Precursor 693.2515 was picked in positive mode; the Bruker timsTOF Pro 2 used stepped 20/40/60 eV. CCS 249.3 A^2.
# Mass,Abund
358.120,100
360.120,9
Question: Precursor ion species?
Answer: [2M+Na]+
Question: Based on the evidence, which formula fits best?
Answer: C16H21N3O3S
